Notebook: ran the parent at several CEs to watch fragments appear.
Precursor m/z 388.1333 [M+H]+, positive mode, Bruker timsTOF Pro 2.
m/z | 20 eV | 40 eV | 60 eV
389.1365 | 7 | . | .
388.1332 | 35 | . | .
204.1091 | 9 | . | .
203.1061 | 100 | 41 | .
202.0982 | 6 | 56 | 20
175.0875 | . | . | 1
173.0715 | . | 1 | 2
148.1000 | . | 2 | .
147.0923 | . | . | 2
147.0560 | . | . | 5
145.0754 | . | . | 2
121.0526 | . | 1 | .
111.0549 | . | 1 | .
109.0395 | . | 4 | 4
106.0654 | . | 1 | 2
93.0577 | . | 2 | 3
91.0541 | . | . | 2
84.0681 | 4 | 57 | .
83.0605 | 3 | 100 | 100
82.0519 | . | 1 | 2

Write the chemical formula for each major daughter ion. 202.0982 C11H12N3O+, 84.0681 C4H8N2+, 83.0605 C4H7N2+. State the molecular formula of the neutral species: C19H21N3O4S. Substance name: N-(1,5-dimethyl-3-oxo-2-phenyl-2,3-dihydro-1H-pyrazol-4-yl)-4-methoxy-3-methylbenzene-1-sulfonamide. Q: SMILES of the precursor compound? COc1ccc(S(=O)(=O)Nc2c(C)n(C)n(-c3ccccc3)c2=O)cc1C.
